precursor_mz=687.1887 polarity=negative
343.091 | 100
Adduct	[2M-H]-
Formula	C15H15F3N2O4
Instrument	Bruker timsTOF Pro 2
Collision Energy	20 eV
Ccs	235.5
